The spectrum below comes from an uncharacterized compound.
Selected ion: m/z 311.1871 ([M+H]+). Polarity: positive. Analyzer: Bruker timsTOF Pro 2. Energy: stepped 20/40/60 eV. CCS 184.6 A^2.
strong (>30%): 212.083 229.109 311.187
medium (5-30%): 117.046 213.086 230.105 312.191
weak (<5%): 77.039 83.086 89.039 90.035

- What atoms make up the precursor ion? C18H23N4O+
- Can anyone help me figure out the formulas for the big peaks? 229.109 C12H13N4O+; 212.083 C12H10N3O+; 77.039 C6H5+
- Interpret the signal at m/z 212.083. C12H10N3O+
- what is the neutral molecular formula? C18H22N4O
- Number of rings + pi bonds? 10
- What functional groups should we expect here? amide; benzene ring
- Structural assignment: CC1(C)CCC1NC(=O)c1nc(C2CC2)n(-c2ccccc2)n1
